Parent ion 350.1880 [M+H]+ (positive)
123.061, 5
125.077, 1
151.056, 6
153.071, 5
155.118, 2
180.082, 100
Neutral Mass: 349.1802
Formula: C18H24FN3O3
Fragments: 180.082 C10H11FNO+, 153.071 C9H10FO+, 151.056 C9H8FO+, 123.061 C8H8F+
Smiles: CC(=O)NC1CCCN(C(=O)CN2CCOc3cccc(F)c3C2)C1
Instrument: Bruker timsTOF Pro 2
Collision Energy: 40 eV
Ccs: 178.2
